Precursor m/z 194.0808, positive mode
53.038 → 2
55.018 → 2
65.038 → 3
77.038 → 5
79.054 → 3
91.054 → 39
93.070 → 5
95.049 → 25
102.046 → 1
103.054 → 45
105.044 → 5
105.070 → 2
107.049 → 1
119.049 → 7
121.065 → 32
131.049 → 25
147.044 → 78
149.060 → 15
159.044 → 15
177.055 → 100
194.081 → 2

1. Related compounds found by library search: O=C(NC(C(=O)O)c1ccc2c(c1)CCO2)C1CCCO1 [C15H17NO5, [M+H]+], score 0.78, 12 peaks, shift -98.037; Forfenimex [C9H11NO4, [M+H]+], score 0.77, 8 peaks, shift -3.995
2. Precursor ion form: [M+H]+
3. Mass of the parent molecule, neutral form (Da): 193.0739
4. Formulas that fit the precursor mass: C8H13F2NS (-0.8 ppm), C10H11NO3 (-1.9 ppm), C5H12ClN5O (+2.5 ppm)
5. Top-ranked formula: C10H11NO3
6. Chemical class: Organic acids and derivatives / Carboxylic acids and derivatives
7. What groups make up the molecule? carboxylic acid, primary amine, benzene ring
8. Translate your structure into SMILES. NC1(C(=O)O)CCOc2ccccc21
9. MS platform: Orbitrap ID-X
10. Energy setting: merged NCE 20/30/60
